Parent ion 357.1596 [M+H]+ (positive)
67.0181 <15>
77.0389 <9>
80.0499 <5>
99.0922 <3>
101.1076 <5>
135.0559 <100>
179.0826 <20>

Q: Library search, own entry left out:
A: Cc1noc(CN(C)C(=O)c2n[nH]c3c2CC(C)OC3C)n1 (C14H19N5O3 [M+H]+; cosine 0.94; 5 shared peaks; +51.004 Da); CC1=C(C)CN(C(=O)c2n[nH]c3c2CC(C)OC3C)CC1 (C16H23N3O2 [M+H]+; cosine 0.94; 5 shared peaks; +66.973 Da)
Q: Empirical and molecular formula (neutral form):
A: C15H24N4O4S
Q: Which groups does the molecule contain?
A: amide; sulfonamide; pyrazole
Q: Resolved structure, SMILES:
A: CC1Cc2c(C(=O)N3CCCN(S(C)(=O)=O)CC3)n[nH]c2C(C)O1
Q: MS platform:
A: Bruker timsTOF Pro 2
Q: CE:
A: 60 eV
Q: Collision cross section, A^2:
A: 181.6
